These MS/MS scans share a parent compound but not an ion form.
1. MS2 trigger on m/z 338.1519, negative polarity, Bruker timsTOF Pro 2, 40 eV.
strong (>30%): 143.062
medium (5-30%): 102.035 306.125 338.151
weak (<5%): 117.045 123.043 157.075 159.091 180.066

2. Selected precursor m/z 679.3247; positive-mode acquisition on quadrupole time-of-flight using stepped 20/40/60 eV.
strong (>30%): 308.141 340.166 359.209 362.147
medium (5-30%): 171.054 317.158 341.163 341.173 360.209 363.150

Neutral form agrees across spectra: 339.1592 from 338.1519 as [M-H]-, 339.1587 from 679.3247 as [2M+H]+.
{"formula": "C19H21N3O3", "fragments": "from the [M-H]- precursor, 306.125 C18H16N3O2-, 180.066 C9H10NO3-, 143.062 C9H7N2-", "smiles": "COC(=O)C1CC2CC1CC2NC(=O)c1cc(-c2ccccc2)[nH]n1"}
